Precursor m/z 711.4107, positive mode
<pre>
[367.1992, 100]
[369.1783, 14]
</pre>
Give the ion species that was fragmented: [2M+Na]+
Neutral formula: C20H28N2O3
Formula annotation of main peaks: 367.1992 C20H28N2NaO3+
Instrument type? Bruker timsTOF Pro 2
Collision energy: 60 eV
CCS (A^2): 266.4
